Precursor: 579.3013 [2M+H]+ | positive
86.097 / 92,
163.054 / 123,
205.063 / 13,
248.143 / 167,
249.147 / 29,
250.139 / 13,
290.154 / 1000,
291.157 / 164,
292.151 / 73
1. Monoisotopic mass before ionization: 289.1460
2. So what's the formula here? C12H23N3O3S
3. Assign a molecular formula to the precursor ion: C24H47N6O6S2+
4. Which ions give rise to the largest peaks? 290.154 C12H24N3O3S+; 248.143 C10H22N3O2S+; 86.097 C5H12N+
5. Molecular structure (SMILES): CC(=O)N1CCCN(S(=O)(=O)N2CCCCC2)CC1
6. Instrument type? Bruker timsTOF Pro 2
7. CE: 40 eV
8. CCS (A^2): 234.0
